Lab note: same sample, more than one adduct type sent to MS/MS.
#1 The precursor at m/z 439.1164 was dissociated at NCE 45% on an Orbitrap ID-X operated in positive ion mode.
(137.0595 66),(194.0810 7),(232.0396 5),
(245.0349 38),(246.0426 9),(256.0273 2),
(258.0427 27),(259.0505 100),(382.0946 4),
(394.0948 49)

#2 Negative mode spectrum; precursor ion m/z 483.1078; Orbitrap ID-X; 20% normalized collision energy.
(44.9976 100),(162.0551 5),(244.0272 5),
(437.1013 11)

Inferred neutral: 438.1091 from 439.1164 as [M+H]+; 438.1096 from 483.1078 as [M+HCOO]-
{"formula": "C22H19ClN4O4", "fragments": "from the [M+HCOO]- precursor, 437.1013 C22H18ClN4O4-; 244.0272 C12H7ClN3O-", "name": "2-{4-[(4-chloro-3-[1,3]oxazolo[4,5-b]pyridin-2-ylanilino)methyl]-2-methoxyphenoxy}acetamide", "smiles": "COc1cc(CNc2ccc(Cl)c(-c3nc4ncccc4o3)c2)ccc1OCC(N)=O"}
